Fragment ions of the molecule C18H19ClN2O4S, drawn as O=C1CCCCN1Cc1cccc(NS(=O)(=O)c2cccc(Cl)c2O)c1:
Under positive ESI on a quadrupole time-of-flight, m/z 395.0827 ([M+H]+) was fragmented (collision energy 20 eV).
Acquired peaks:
106.0657 (47, C7H8N+), 107.0731 (26, C7H9N+), 204.1262 (55, C12H16N2O+), 205.1339 (999, C12H17N2O+), 296.0161 (50, C13H11ClNO3S+), 395.0833 (530, C18H20ClN2O4S+)
CCS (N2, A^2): 178.6
